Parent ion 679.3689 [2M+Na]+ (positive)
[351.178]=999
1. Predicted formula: C18H24N4O2
2. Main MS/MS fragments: 351.178 C18H24N4NaO2+
3. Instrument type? Bruker timsTOF Pro 2
4. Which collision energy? 40 eV
5. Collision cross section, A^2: 248.9
